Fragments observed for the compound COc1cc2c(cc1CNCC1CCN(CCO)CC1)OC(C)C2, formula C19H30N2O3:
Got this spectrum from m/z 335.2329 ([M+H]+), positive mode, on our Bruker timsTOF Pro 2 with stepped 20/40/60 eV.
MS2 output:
**above 30% of base peak** 142.123 147.081 177.092
**5-30%** 91.055 119.050 119.086 121.065 335.234
**below 5%** 77.039 103.055 117.070 149.097
Collision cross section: 181.0
